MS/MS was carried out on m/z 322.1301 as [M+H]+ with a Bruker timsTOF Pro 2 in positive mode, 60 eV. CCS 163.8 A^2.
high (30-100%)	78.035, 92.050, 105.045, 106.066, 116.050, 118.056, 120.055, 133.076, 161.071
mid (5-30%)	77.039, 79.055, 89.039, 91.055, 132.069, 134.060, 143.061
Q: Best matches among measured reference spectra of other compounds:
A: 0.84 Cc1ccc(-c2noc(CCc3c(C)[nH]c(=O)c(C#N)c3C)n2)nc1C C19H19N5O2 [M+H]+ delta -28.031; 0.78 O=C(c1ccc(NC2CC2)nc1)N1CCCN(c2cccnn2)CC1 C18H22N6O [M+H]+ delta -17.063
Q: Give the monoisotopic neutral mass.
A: 321.1226
Q: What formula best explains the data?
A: C17H15N5O2
Q: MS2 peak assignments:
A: 161.071 C9H9N2O+; 133.076 C8H9N2+; 78.035 C5H4N+
Q: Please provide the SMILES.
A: Cc1[nH]c(=O)c(C#N)c(C)c1CCc1nc(-c2ccccn2)no1
Q: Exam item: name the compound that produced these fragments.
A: 4,6-dimethyl-2-oxo-5-{2-[3-(pyridin-2-yl)-1,2,4-oxadiazol-5-yl]ethyl}-1,2-dihydropyridine-3-carbonitrile
